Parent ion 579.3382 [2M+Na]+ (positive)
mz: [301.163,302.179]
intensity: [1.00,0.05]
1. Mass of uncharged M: 278.1743
2. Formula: C14H22N4O2
3. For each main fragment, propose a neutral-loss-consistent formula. 301.163 C14H22N4NaO2+
4. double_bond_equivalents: 6
5. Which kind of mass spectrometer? Bruker timsTOF Pro 2
6. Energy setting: 20 eV
7. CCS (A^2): 260.6
